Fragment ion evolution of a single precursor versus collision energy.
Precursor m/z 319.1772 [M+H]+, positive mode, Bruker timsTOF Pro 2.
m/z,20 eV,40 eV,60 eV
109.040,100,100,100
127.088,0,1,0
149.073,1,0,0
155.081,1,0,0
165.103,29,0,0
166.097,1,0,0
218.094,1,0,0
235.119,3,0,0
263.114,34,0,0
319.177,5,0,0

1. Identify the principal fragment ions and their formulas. 263.114 C12H15N4O3+, 165.103 C9H13N2O+, 109.040 C5H5N2O+
2. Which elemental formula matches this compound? C16H22N4O3
3. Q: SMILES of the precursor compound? Cc1cc(C(=O)N(C2CC2)C2CC(=O)NC2=O)nn1C(C)(C)C
